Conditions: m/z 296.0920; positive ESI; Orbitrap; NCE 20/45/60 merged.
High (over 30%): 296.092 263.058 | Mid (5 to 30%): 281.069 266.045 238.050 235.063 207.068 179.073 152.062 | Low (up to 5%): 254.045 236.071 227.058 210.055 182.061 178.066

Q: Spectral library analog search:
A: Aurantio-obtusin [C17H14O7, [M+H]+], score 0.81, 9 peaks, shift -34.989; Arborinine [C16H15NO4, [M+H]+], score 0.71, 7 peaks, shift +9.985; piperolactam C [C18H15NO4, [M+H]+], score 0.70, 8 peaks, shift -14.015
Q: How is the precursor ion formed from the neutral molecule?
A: [M+H]+
Q: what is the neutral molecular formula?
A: C17H13NO4
Q: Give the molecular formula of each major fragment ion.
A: 281.069 C16H11NO4+, 266.045 C15H8NO4+, 263.058 C16H9NO3+, 238.050 C14H8NO3+, 235.063 C15H9NO2+, 207.068 C14H9NO+
Q: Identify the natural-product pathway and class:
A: Alkaloids > Tyrosine alkaloids
Q: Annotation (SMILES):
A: COc1c(OC)c(O)c2c3c(cc4ccccc42)NC(=O)c13
Q: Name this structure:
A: Piperolactam D
Q: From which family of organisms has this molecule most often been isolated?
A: Piperaceae
